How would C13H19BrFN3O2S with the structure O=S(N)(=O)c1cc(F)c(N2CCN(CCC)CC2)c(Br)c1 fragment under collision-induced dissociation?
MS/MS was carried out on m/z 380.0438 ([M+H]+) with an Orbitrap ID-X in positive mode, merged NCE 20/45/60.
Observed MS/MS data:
380.0434 999
86.0961 583
136.0554 396
294.9547 344
44.0494 233 C2H6N+
214.9739 213
135.0475 69
98.0961 68
70.0648 62
213.9661 46
337.9967 40
56.0492 37 C3H6N+
151.0387 32
100.1118 32
306.9544 30
278.9235 26
109.0444 25
58.0649 25 C3H8N+
195.9751 22
